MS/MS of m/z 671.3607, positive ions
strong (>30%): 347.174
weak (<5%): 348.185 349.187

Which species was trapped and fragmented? [2M+Na]+. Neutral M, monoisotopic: 324.1849. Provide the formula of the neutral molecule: C17H25FN2O3. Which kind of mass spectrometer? Bruker timsTOF Pro 2. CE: 40 eV. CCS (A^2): 266.8.
